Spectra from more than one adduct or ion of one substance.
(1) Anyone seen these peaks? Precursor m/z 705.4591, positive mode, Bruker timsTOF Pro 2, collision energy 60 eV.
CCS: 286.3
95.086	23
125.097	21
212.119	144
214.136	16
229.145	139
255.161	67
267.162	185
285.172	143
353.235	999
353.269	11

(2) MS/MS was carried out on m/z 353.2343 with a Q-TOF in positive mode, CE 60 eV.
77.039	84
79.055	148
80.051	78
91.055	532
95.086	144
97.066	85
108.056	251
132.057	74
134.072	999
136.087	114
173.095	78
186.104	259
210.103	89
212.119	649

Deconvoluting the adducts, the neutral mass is 352.2259 from 705.4591 as [2M+H]+, 352.2270 from 353.2343 as [M+H]+.
- Predicted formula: C21H28N4O
- Interpreted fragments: from the [2M+H]+ precursor, 353.235 C21H29N4O+; 285.172 C16H21N4O+; 267.162 C16H19N4+; 229.145 C13H17N4+; 212.119 C13H14N3+
- Name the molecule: 3-benzyl-N-{5-oxaspiro[3.5]nonan-8-yl}-5H,6H,7H,8H-[1,2,4]triazolo[4,3-a]pyridin-6-amine
- Putative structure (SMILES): c1ccc(Cc2nnc3n2CC(NC2CCOC4(CCC4)C2)CC3)cc1
